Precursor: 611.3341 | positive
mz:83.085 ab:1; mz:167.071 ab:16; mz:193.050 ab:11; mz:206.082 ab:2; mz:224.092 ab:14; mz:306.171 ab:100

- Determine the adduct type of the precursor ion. [2M+H]+
- Neutral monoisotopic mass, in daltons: 305.1627
- Molecular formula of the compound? C17H23NO4
- Structure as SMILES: COc1cc(C(=O)N(C)C2CCCCC2)cc2c1OCCO2
- MS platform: Bruker timsTOF Pro 2
- Which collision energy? stepped 20/40/60 eV
- Collision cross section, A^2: 246.2
